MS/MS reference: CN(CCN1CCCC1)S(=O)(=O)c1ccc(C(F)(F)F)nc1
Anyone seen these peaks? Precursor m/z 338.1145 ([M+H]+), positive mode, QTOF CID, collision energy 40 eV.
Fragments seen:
#Peak m/z;norm. int.;assignment
69.070;2;C5H9+
84.081;66;C5H10N+
96.081;3;C6H10N+
98.097;100;C6H12N+
146.022;89;C6H3F3N+
209.984;10;C6H3F3NO2S+
267.041;24;C9H10F3N2O2S+
338.115;11;C13H19F3N3O2S+
Collision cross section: 173.9
